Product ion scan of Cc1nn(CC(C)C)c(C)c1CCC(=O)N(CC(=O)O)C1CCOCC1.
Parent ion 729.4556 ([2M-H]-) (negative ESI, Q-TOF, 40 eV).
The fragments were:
# >30%
364.224,158.082
# 5-30%
320.234
# <5%
205.134
